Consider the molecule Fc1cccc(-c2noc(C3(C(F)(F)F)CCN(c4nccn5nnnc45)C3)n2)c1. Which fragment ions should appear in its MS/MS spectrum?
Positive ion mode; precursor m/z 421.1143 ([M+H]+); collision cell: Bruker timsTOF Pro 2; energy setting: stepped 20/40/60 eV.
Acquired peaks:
**big peaks [> 30 %]** 229.071, 189.058, 121.052, 273.066 [C12H9F4N2O+]
**mid-size peaks [5–30 %]** 163.031 [C8H4FN2O+], 137.021, 253.059 [C12H8F3N2O+], 421.116 [C17H13F4N8O+], 209.064, 257.066, 95.030, 210.051
